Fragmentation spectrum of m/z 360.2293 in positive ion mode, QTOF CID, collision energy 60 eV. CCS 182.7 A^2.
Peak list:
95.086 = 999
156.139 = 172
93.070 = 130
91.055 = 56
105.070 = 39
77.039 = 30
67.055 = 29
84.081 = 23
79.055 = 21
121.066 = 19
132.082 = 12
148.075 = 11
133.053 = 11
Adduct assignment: [M+H]+. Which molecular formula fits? C20H29N3O3. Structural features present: alcohol, tertiary amine, benzene ring. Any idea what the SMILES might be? Cc1cc(C)cc(OCc2noc(CN(C)C3CCC(CO)CC3)n2)c1.
